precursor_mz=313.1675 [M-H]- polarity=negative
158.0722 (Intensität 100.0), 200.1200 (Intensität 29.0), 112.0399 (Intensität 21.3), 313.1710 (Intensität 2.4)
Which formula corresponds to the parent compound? C17H22N4O2. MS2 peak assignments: 200.1200 C12H14N3-, 158.0722 C9H8N3-, 112.0399 C5H6NO2-. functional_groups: alcohol, urea, benzene ring, pyrazole. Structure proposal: C(O)C1(NC(=O)Nc2cc(-c3ccccc3)nn2C(C)C)CC1. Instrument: Bruker timsTOF Pro 2. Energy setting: stepped 20/40/60 eV. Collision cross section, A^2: 195.8.
